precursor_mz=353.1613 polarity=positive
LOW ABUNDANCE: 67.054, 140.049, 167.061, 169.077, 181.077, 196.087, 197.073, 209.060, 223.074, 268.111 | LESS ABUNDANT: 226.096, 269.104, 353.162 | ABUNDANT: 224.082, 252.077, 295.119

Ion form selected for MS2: [M+H]+. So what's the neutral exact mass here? 352.1535. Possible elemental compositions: C13H25ClF4N2O2 (-0.1 ppm), C19H20N4O3 (+1.4 ppm), C16H24N4O3S (-8.2 ppm); 59 CHNOPSFCl formulas within 10 ppm. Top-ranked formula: C19H20N4O3. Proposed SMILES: C(=O)(NC1CC(C)(O)C1)c1cccc(-c2cnc3[nH]c(=O)n(C)c3c2)c1. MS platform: Bruker timsTOF Pro 2. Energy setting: 40 eV. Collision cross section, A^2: 202.4.
